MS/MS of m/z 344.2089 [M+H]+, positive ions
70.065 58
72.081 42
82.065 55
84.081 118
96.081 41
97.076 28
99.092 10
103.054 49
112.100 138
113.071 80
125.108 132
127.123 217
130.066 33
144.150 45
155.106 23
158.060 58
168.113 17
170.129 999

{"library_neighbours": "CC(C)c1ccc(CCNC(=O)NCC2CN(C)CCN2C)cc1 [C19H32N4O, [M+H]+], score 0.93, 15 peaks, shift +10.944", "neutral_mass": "343.2008", "formula": "C18H25N5O2", "fragments": "170.129 C8H16N3O+, 127.123 C7H15N2+, 125.108 C7H13N2+, 112.100 C6H12N2+, 84.081 C5H10N+", "smiles": "CN1CCN(C)C(CNC(=O)NCc2coc(-c3ccccc3)n2)C1", "instrument": "Bruker timsTOF Pro 2", "collision_energy": "40 eV", "ccs": "180.5"}
